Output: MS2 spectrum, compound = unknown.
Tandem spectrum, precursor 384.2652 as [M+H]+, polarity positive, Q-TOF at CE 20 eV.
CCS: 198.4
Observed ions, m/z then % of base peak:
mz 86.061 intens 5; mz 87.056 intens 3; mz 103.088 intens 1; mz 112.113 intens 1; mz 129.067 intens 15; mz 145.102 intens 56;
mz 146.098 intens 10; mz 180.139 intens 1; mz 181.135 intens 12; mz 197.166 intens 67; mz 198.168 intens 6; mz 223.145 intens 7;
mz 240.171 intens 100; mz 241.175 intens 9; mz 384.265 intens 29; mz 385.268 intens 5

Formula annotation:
C23H33N3O2
Substructures:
amide; urea; benzene ring; piperazine
Which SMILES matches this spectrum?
CC(=O)N1CCN(C(=O)NC2CC(C)(C)c3ccccc32)CC12CCCCC2
